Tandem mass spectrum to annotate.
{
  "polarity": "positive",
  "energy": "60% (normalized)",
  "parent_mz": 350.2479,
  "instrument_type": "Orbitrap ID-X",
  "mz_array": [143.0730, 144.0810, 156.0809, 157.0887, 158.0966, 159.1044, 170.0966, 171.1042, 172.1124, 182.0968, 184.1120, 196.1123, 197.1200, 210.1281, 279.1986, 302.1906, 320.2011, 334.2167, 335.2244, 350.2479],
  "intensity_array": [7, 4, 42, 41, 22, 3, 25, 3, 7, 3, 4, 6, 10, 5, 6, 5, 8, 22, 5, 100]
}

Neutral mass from [M+H]+: 350.2479 - 1.0073 = 349.2406 Da.
The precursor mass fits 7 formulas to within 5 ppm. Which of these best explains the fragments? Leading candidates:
C24H31NO +0.2 ppm, 98%
C14H29F2N7O +1.3 ppm, 44%
C17H28FN7 +4.6 ppm, 79%
best_formula=C24H31NO ppm_error=+0.2 rdbe=10
Annotated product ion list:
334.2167 C23H28NO+, loss of CH4
170.0966 C12H12N+, loss of C12H20O
158.0966 C11H12N+, loss of C13H20O
157.0887 C11H11N+, loss of C13H21O
156.0809 C11H10N+, loss of C13H22O
Annotated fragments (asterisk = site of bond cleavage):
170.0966 *CC1(C)C(c2cccnc2)=CCC1*
158.0966 *C1CC=C(c2cccnc2)C1(*)C
157.0887 *C1CC=C(c2cccnc2)C1(*)C
156.0809 *C1CC=C(c2cccnc2)C1(*)C
Assigned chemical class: Steroids and steroid derivatives / Androstane steroids
It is Abiraterone, C24H31NO; SMILES string CC12CCC(O)CC1=CCC1C2CCC2(C)C(c3cccnc3)=CCC12.
